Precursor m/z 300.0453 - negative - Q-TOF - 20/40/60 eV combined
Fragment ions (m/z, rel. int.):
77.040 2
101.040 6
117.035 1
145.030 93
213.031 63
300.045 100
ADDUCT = [M-H]-
FORMULA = C14H11N3O3S
SMILES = c1(NC(=O)c2cc(=O)c3ccccc3o2)nnc(CC)s1
